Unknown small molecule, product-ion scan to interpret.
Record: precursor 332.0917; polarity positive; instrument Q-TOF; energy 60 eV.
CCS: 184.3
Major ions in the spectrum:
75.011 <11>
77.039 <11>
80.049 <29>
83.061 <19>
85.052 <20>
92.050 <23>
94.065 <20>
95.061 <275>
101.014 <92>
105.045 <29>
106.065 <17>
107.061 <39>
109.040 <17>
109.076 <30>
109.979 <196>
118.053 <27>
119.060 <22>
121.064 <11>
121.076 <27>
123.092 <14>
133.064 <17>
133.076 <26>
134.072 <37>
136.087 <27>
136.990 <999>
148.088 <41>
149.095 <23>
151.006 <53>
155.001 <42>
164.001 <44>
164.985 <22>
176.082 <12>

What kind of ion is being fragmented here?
[M+H]+
What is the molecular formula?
C15H14ClN5O2
Connectivity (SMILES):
Cn1cc(C2OCCC2NC(=O)c2ncc(C#N)cc2Cl)cn1
Compound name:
3-chloro-5-cyano-N-[(2R,3S)-2-(1-methyl-1H-pyrazol-4-yl)oxolan-3-yl]pyridine-2-carboxamide
